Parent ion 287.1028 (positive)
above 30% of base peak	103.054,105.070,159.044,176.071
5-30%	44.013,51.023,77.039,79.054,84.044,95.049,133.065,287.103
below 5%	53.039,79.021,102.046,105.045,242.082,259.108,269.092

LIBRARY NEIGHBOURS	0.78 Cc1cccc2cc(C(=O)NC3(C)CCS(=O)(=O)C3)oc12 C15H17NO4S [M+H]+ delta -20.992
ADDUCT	[M+H]+
FORMULA	C15H14N2O4
FRAGMENTS	176.071 C10H10NO2+; 159.044 C10H7O2+; 105.070 C8H9+; 103.054 C8H7+; 77.039 C6H5+
DIAGNOSTIC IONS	77.039 = phenyl
GROUPS	amide; imide; benzene ring; furan
SMILES	Cc1ccc2oc(C(=O)NC3CCC(=O)NC3=O)cc2c1
INSTRUMENT	Orbitrap ID-X, MSn scans merged into one pseudo-MS2
COLLISION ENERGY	merged NCE 15/20/40/60
